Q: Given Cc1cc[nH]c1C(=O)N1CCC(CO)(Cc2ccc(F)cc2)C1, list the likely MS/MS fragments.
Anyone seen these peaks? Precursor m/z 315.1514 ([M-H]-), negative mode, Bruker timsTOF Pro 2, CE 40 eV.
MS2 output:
80.0505|12.7 C5H6N-
105.0455|15.9 C6H5N2-
109.0467|4.1 C7H6F-
123.0569|100.0 C6H7N2O-
124.0398|2.9 C6H6NO2-
135.0558|3.9 C7H7N2O-
147.0616|10.1 C10H8F-
149.0768|12.4 C10H10F-
285.1425|12.7 C17H18FN2O-
315.1538|5.0 C18H20FN2O2-
CCS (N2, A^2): 175.9
